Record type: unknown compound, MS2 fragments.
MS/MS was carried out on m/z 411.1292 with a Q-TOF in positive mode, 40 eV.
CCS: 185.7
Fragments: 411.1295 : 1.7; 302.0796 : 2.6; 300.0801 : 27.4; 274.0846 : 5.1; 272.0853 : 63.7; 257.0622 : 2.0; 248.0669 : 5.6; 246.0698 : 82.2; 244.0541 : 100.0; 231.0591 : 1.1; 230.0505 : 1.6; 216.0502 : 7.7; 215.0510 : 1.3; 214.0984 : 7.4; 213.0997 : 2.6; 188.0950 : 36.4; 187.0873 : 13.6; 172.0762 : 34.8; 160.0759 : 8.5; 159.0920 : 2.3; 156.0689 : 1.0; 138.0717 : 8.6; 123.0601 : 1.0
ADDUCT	[M+H]+
NEUTRAL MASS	410.1213
PRECURSOR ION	C21H20FN4O2S+
FRAGMENTS	300.0801 C15H14N3O2S+, 272.0853 C14H14N3OS+, 246.0698 C12H12N3OS+, 244.0541 C12H10N3OS+, 138.0717 C8H9FN+
FORMULA	C21H19FN4O2S
RDBE	14
GROUPS	amide, methoxy, thioether, benzene ring, pyridine, aryl fluoride
SMILES	COc1ccc2c(C)cc3nnc(SC(C)C(=O)Nc4ccccc4F)n3c2c1
NAME	N-(2-fluorophenyl)-2-({8-methoxy-5-methyl-[1,2,4]triazolo[4,3-a]quinolin-1-yl}sulfanyl)propanamide
